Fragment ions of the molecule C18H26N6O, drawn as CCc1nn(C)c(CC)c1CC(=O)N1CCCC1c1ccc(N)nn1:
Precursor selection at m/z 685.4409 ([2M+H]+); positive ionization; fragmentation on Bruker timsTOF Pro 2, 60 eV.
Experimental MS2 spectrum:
30-100%	148.087 [C8H10N3+]; 151.123 [C9H15N2+]; 165.114 [C8H13N4+]; 343.223 [C18H27N6O+]
5-30%	96.056 [C4H6N3+]
0-5%	136.088 [C7H10N3+]; 179.118 [C10H15N2O+]; 196.144 [C10H18N3O+]
